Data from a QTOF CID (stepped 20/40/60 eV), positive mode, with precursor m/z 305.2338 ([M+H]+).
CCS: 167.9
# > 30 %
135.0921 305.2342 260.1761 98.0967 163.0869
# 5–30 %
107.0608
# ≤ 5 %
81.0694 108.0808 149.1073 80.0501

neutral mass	304.2263
precursor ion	C17H29N4O+
fragments	260.1761 C15H22N3O+, 163.0869 C9H11N2O+, 135.0921 C8H11N2+, 107.0608 C6H7N2+, 98.0967 C6H12N+
neutral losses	C2H7N (dimethylamine or ethylamine) to 260.1761
formula	C17H28N4O
rdbe	6
groups	amide; tertiary amine; pyrazole
smiles	CN(C)C1CCCN(C(=O)Cc2cnn3c2CCCC3)CC1
